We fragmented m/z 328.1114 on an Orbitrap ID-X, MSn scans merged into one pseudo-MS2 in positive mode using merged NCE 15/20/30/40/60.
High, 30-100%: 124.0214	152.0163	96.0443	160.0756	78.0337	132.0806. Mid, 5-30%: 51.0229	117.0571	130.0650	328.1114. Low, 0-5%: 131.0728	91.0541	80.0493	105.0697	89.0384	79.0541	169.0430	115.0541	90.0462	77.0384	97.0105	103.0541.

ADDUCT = [M+H]+
FORMULA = C17H17N3O2S
FRAGMENTS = 160.0756 C10H10NO+, 152.0163 C7H6NOS+, 124.0214 C6H6NS+
SMILES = O=C(CSc1ccccn1)NCc1ccc2c(c1)CCC(=O)N2
NAME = N-[(2-oxo-1,2,3,4-tetrahydroquinolin-6-yl)methyl]-2-(pyridin-2-ylsulfanyl)acetamide
